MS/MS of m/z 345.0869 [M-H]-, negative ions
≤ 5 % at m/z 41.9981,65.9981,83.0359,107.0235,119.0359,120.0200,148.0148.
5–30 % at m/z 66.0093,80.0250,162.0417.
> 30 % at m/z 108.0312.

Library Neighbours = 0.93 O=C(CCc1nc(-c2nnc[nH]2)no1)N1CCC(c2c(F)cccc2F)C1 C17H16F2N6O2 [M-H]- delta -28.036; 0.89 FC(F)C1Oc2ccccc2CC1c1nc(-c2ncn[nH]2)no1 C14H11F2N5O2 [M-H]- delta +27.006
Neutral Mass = 346.0945
Candidate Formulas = C15H23ClN2OS2 (+0.4 ppm), C14H15N6O3P (-0.4 ppm), C15H15ClN6O2 (-0.9 ppm); 55 CHNOPSFCl formulas within 5 ppm
Formula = C15H15ClN6O2
Smiles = CN(Cc1ccc(Cl)cc1)C(=O)CCc1nc(-c2ncn[nH]2)no1
Instrument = Orbitrap ID-X
Collision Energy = NCE 60%
